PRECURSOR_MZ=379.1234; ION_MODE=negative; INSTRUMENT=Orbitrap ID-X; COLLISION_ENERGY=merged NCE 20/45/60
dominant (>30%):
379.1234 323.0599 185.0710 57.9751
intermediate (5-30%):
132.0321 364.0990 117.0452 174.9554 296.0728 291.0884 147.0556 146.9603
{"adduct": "[M-H]-", "neutral_mass": "380.1307", "precursor_ion": "C20H19N4O2S-", "fragments": "364.0990 C19H16N4O2S-, 323.0599 C16H11N4O2S-", "neutral_losses": "CH3 (a methyl radical) to 364.0990", "formula": "C20H20N4O2S", "rdbe": "13", "groups": "amide, methoxy, aniline nitrogen, benzene ring", "smiles": "COc1ccc(N(C)c2nnc(-c3ccc(NC(=O)C4CC4)cc3)s2)cc1"}
